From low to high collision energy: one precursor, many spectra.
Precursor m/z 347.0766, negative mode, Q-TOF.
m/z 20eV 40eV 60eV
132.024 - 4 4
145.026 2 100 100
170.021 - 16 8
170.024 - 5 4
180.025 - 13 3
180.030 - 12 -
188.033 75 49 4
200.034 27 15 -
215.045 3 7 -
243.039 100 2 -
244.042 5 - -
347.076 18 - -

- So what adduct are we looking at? [M-H]-
- Fragment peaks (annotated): 200.034 C9H5F3NO-; 188.033 C8H5F3NO-; 170.021 C8H3F3N-; 145.026 C7H4F3-
- Write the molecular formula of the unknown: C16H11F3N4O2
- SMILES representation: O=C(NCc1nc(-c2ccccn2)no1)c1ccc(C(F)(F)F)cc1
